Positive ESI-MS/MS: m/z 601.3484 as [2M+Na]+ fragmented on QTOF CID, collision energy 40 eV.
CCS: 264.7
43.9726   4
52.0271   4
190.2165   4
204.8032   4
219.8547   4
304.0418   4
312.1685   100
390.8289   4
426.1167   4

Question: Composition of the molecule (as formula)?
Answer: C16H23N3O2
Question: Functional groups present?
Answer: amide; methoxy; secondary amine; aniline nitrogen; benzene ring; piperazine; pyrrolidine
Question: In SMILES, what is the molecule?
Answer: COc1ccccc1N1CCN(C(=O)C2CCCN2)CC1
